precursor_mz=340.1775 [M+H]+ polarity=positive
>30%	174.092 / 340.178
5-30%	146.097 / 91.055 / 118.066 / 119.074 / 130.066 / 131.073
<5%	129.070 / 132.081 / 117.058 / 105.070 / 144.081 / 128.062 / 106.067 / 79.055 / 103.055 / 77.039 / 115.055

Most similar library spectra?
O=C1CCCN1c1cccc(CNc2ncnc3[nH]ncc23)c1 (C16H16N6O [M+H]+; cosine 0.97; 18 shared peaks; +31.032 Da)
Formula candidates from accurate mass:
C15H22FN5O3 (-1.3 ppm), C18H21N5O2 (+2.1 ppm), C12H26ClN5O4 (+8.5 ppm); 33 CHNOPSFCl formulas within 10 ppm
Proposed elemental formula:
C18H21N5O2
Diagnostic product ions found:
91.055 = benzyl/tropylium
Count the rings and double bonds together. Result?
11
Anyone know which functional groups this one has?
amide, lactam, benzene ring, pyrimidine
Give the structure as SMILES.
CNc1nc(C)cc(C(=O)NCc2cccc(N3CCCC3=O)c2)n1
Compound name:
6-methyl-2-(methylamino)-N-{[3-(2-oxopyrrolidin-1-yl)phenyl]methyl}pyrimidine-4-carboxamide
MS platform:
Bruker timsTOF Pro 2
Collision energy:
stepped 20/40/60 eV
Collision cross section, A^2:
180.2
